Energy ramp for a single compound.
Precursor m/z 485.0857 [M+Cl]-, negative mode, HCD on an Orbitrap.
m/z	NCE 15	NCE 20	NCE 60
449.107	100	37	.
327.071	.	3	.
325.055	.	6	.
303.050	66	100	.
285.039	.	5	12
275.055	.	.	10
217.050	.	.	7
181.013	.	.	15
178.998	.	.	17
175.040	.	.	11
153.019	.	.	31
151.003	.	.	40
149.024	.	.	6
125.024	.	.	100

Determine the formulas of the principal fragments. 181.013 C8H5O5-, 178.998 C8H3O5-, 175.040 C10H7O3-, 153.019 C7H5O4-, 151.003 C7H3O4-, 125.024 C6H5O3-
Chemical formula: C21H22O11
Elucidated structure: CC1OC(Oc2cc(O)c3c(c2)OC(c2ccc(O)c(O)c2)C(O)C3=O)C(O)C(O)C1O
Q: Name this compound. Taxifolin 7-O-rhamnoside
